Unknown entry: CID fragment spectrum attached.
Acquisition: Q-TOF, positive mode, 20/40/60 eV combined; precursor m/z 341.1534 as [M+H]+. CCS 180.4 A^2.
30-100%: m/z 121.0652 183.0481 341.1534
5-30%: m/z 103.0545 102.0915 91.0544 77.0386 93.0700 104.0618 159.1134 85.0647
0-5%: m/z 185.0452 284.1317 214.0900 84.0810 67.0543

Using [M+H]+, the arithmetic 341.1534 - 1.0073 gives 340.1461 Da for M.
formula_candidates=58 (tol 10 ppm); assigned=C16H24N2O4S; error=+1.3 ppm; rdbe=6
Identify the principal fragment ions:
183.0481 C9H11O2S+, loss of C7H14N2O2
103.0545 C8H7+, loss of C8H18N2O4S
102.0915 C5H12NO+, loss of C11H13NO3S
91.0544 C7H7+, loss of C9H18N2O4S; benzyl/tropylium
77.0386 C6H5+, loss of C10H20N2O4S; phenyl
Observed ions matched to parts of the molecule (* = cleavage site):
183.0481 *C(C)c1ccc(S(C)(=O)=O)cc1
103.0545 *c1ccc(C(*)C)cc1
102.0915 *NCC1CCCO1
77.0386 *c1ccc(*)cc1
Assigned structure C(=O)(NCC1CCCO1)N(C)C(C)c1ccc(S(C)(=O)=O)cc1; molecular formula C16H24N2O4S.
